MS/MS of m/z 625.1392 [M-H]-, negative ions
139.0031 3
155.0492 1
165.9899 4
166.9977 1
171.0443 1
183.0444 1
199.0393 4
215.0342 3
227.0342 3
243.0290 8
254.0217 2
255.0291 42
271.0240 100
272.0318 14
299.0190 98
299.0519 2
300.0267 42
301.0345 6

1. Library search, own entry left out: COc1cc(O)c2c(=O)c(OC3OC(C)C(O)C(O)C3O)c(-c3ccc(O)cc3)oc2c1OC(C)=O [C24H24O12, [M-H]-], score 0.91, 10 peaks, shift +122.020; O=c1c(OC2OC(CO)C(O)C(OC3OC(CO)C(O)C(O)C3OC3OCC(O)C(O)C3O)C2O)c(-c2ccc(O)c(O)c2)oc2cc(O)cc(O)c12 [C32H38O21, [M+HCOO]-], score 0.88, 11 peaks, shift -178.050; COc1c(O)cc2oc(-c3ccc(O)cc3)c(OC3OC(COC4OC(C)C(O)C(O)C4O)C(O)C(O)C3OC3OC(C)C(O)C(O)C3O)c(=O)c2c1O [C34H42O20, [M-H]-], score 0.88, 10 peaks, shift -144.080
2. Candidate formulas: C16H31F4N4O15P (+0.8 ppm), C17H33F3N2O17S (+2.0 ppm), C27H30O17 (-2.9 ppm); 567 CHNOPSFCl formulas within 5 ppm
3. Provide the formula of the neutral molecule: C27H30O17
4. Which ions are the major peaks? 300.0267 C15H8O7-, 299.0190 C15H7O7-, 271.0240 C14H7O6-
5. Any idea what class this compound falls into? Flavonoids
6. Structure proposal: O=c1c(OC2OC(CO)C(O)C(O)C2O)c(-c2ccc(O)cc2)oc2c(OC3OC(CO)C(O)C(O)C3O)c(O)cc(O)c12
7. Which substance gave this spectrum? Linocinamarin
8. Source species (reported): Rhodiola rosea
9. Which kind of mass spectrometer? Orbitrap ID-X
10. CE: NCE 60%
